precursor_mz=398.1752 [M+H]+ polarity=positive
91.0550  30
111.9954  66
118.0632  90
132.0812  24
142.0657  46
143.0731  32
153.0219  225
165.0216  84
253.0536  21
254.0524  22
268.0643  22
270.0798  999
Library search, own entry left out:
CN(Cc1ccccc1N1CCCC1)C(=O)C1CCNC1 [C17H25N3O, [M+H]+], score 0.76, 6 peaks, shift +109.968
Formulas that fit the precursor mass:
C18H25ClFN5O2 (-0.4 ppm), C21H24ClN5O (+2.5 ppm), C23H27NO3S (-8.2 ppm), C14H28F4NO5P (+9.6 ppm); 98 CHNOPSFCl formulas within 10 ppm
Elemental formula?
C21H24ClN5O
Marker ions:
91.0550 = benzyl/tropylium
functional_groups:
amide; tertiary amine; aniline nitrogen; benzene ring; pyridine; piperazine; imidazole
Suggested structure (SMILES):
CC(=O)N1CCN(Cc2ccccc2NCc2cn3cc(Cl)ccc3n2)CC1
MS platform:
Bruker timsTOF Pro 2
Collision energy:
stepped 20/40/60 eV
CCS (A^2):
192.3
